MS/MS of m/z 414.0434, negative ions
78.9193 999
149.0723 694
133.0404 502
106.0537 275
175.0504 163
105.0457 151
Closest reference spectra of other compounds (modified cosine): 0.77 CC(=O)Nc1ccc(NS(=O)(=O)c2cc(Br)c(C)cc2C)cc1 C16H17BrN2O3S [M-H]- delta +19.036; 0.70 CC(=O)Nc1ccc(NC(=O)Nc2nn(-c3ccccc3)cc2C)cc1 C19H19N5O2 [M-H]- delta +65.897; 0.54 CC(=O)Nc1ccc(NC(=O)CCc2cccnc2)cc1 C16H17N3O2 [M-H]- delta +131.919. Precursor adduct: [M-H]-. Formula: C19H18BrN3O3. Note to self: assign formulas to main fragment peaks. 175.0504 C9H7N2O2-, 149.0723 C8H9N2O-, 133.0404 C7H5N2O-, 106.0537 C6H6N2-, 105.0457 C6H5N2-, 78.9193 Br-. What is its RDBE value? 12. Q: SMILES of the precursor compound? CC(=O)Nc1ccc(NC(=O)C(=O)N2CCc3cc(Br)ccc3C2)cc1. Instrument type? Bruker timsTOF Pro 2. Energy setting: 60 eV. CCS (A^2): 201.1.
